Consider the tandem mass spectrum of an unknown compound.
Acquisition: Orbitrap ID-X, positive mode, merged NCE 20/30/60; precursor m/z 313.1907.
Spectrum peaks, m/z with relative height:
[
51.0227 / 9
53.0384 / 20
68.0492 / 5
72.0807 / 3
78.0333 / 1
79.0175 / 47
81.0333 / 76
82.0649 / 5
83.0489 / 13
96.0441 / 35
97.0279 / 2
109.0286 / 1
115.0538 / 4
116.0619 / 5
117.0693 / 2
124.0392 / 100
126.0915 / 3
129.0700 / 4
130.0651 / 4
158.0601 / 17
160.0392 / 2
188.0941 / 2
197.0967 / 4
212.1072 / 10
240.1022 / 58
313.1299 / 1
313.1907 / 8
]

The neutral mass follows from [M+H]+ as 313.1907 - 1.0073 = 312.1834 Da.
Against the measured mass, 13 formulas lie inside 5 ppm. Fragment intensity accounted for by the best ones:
C9H22F2N8O2 +0.1 ppm, 35%
C19H24N2O2 -1.1 ppm, 99%
C12H21FN8O +3.8 ppm, 58%
C16H25FN2O3 -4.8 ppm, 75%
Note: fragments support C19H24N2O2 best. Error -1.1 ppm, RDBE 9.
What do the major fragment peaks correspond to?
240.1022 C15H14NO2+, loss of diethylamine (C4H11N)
158.0601 C10H8NO+, loss of C9H17NO
124.0392 C6H6NO2+, loss of C13H19N
96.0441 C5H6NO+, loss of C14H19NO
81.0333 C5H5O+, loss of C14H20N2O
79.0175 C5H3O+, loss of C14H22N2O
53.0384 C4H5+, loss of C15H20N2O2
The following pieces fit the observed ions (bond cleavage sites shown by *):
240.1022 *Cc1ccc(C(=O)NC2Cc3ccccc3C2)o1
158.0601 *C(=O)NC1Cc2ccccc2C1
124.0392 *Cc1ccc(C(=O)N*)o1
81.0333 *Cc1ccc(*)o1
Answer: C19H24N2O2, CCN(CC)Cc1ccc(C(=O)NC2Cc3ccccc3C2)o1
